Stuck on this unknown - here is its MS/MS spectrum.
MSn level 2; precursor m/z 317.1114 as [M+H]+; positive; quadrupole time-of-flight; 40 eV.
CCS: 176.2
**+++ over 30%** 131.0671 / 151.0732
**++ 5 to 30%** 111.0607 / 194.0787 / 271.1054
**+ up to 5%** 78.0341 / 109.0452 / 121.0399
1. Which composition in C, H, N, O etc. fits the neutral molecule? C14H15F3N2O3
2. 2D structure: O=C(NC1CCCC(C(F)(F)F)C1)c1ccc(C(=O)O)nc1
3. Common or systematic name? 5-{[3-(trifluoromethyl)cyclohexyl]carbamoyl}pyridine-2-carboxylic acid
